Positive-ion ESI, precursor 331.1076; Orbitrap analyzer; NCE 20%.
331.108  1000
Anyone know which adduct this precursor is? [M+H]+
Top-ranked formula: C20H14N2O3
